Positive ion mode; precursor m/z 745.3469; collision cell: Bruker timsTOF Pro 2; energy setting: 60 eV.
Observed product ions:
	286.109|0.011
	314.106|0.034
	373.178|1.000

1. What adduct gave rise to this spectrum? [2M+H]+
2. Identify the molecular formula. C21H20N6O
3. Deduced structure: CCCNC(=O)c1cc(-c2cccnc2)nc2c1cnn2Cc1cccnc1
